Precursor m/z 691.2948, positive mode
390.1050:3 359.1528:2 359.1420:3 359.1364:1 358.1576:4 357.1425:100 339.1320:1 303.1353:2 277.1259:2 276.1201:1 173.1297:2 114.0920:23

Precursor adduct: [2M+Na]+. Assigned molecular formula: C17H22N2O5. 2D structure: CNC(=O)C1(COC)CCCN1C(=O)Cc1ccc2c(c1)OCO2. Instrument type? Bruker timsTOF Pro 2. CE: 60 eV. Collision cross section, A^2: 246.8.
